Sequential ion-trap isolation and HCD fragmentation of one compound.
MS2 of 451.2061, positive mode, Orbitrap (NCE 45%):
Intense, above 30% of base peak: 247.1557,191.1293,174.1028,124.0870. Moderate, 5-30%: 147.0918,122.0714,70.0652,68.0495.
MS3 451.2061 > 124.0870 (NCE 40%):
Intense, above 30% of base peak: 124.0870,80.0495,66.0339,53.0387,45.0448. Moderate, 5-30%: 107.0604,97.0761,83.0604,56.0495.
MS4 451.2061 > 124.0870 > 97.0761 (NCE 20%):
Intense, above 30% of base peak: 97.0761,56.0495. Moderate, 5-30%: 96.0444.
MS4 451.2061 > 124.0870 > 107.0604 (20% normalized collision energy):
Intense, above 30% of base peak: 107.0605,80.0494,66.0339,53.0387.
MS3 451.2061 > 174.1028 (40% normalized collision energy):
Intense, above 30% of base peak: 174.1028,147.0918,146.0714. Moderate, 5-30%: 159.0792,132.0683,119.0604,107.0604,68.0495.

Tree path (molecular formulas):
C21H26F3N6O2+ -(C11H14F3N3O2)-> C10H12N3+
adduct: [M+H]+
formula: C21H25F3N6O2
class: Organoheterocyclic compounds > Pyridopyrimidines
smiles: CCC(=O)N1CCC(Nc2ncnc3c2CN(c2cnc(OC)c(C(F)(F)F)c2)CC3)C1
name: Leniolisib
